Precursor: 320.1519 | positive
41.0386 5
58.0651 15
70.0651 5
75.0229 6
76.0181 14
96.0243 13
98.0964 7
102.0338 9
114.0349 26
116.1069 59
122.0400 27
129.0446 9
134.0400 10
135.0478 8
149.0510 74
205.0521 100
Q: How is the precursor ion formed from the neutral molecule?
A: [M+H]+
Q: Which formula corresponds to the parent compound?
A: C15H18FN5O2
Q: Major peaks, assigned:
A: 205.0521 C9H6FN4O+, 129.0446 C8H5N2+, 116.1069 C6H14NO+, 98.0964 C6H12N+, 96.0243 C5H3FN+, 76.0181 C5H2N+, 70.0651 C4H8N+, 58.0651 C3H8N+
Q: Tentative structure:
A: CC1COCCCN1C(=O)Nc1ccn(-c2ncccc2F)n1
Q: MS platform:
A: Orbitrap ID-X, MSn scans merged into one pseudo-MS2
Q: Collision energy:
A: NCE 20/30/40/60 merged
